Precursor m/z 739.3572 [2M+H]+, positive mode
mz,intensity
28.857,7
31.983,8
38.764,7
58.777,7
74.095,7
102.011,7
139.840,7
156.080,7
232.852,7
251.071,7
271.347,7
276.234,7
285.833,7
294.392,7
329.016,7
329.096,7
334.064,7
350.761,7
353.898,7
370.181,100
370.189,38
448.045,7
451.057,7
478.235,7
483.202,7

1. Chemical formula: C19H25F2NO4
2. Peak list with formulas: 251.071 C13H12FO4+; 156.080 C11H10N+; 74.095 C4H12N+
3. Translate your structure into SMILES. C(=O)(c1ccc(OC(F)F)c(OC)c1)N1CC(C)(C)OC2(CCCC2)C1
4. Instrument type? Bruker timsTOF Pro 2
5. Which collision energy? 20 eV
6. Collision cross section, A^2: 254.4
